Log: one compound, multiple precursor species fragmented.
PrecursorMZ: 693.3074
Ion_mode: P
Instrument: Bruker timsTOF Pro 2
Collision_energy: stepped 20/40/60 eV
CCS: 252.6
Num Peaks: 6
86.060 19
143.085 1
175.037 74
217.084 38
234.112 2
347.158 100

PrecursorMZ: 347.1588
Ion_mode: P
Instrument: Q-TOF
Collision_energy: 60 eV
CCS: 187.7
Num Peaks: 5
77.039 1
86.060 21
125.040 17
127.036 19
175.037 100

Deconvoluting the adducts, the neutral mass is 346.1501 from 693.3074 as [2M+H]+, 346.1515 from 347.1588 as [M+H]+.
FORMULA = C16H21F3N2O3
FRAGMENTS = from the [M+H]+ precursor, 175.037 C8H6F3O+, 127.036 C7H5F2+, 86.060 C4H8NO+
SMILES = CC(C)Oc1ccc(CNC(=O)C2COCCN2)c(C(F)(F)F)c1
